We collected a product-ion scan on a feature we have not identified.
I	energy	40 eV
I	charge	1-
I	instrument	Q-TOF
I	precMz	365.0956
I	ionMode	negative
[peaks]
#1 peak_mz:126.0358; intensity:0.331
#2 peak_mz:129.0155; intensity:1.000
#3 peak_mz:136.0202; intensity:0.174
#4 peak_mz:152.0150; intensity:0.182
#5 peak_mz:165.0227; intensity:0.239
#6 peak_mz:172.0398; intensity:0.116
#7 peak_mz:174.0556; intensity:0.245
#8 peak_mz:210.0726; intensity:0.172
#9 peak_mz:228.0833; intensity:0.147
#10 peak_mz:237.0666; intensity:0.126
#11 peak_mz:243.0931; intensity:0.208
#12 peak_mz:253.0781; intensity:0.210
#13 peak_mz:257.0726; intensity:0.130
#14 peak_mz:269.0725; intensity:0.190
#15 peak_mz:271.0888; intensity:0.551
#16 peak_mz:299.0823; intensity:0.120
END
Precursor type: [M+HCOO]-. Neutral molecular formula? C16H14F2N2O3. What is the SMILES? NC(=O)c1cccc(CNC(=O)COc2ccc(F)cc2F)c1.
